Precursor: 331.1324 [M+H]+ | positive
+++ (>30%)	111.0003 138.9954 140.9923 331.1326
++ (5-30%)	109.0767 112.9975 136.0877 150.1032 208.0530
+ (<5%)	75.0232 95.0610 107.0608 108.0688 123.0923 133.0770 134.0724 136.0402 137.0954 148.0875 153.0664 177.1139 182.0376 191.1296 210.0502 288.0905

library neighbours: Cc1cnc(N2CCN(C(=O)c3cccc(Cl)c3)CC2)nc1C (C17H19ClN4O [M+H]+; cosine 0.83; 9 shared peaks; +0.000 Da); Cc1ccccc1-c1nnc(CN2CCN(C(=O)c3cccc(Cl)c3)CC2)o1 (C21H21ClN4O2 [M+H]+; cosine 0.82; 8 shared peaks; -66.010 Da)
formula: C17H19ClN4O
fragments: 208.0530 C11H11ClNO+, 150.1032 C8H12N3+, 148.0875 C8H10N3+, 138.9954 C7H4ClO+, 136.0877 C7H10N3+, 111.0003 C6H4Cl+, 109.0767 C6H9N2+, 75.0232 C6H3+
smiles: c1cc(C(=O)N2CCN(c3nc(C)cnc3C)CC2)ccc1Cl
instrument: Bruker timsTOF Pro 2
collision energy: 20/40/60 eV combined
ccs: 176.6
